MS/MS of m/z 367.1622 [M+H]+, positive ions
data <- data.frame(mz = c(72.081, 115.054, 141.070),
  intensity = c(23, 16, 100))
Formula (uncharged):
C19H21F3N2O2
Can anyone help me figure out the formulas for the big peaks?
72.081 C4H10N+
What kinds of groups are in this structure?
amide; benzene ring; trifluoromethyl
What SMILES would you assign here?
CC(C)C(NC(=O)Cc1cccc2ccccc12)C(=O)NCC(F)(F)F
Which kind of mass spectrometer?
Bruker timsTOF Pro 2
CE:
60 eV
Collision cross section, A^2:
180.1
